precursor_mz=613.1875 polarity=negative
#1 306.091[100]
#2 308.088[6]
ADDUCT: [2M-H]-
FORMULA: C16H18ClNO3
FRAGMENTS: 306.091 C16H17ClNO3-
INSTRUMENT: Bruker timsTOF Pro 2
COLLISION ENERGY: 40 eV
CCS: 242.7
